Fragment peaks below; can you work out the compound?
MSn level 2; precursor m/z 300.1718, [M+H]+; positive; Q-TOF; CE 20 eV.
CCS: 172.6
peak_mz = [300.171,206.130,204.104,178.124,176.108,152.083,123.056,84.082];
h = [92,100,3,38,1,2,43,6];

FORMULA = C17H21N3O2
SMILES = Cc1[nH]nc(C(=O)N2CCCC2COc2ccccc2)c1C
